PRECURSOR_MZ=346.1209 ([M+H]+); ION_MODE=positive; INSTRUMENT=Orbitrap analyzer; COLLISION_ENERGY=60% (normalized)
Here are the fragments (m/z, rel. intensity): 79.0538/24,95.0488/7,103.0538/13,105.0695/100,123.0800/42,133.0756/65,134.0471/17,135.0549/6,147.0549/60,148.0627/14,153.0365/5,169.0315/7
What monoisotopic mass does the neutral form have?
345.1147
Which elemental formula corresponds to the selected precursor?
C17H20N3O3S+
Product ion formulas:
147.0549 C8H7N2O+, 133.0756 C8H9N2+, 105.0695 C8H9+
Calculated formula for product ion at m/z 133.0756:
C8H9N2+
What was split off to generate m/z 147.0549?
C9H13NO2S
Write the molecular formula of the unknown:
C17H19N3O3S
IHD?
10
Identify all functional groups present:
sulfonamide; benzene ring; furan; pyrazole
2D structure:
c1cc(C)c(C)cc1S(=O)(=O)NCCn1cc(-c2ccco2)cn1
